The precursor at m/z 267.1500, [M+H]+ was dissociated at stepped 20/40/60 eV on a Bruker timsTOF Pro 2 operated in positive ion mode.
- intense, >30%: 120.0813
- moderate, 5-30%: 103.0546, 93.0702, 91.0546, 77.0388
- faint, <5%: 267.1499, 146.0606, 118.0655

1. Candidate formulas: C17H18N2O (+3.0 ppm), C12H18F4N2 (+7.9 ppm), C13H24ClFO2 (-8.1 ppm); 14 CHNOPSFCl formulas within 10 ppm
2. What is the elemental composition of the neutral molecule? C17H18N2O
3. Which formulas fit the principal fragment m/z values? 120.0813 C8H10N+, 103.0546 C8H7+, 93.0702 C7H9+, 91.0546 C7H7+, 77.0388 C6H5+
4. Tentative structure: NC(Cc1ccccc1)C(=O)N1Cc2ccccc2C1
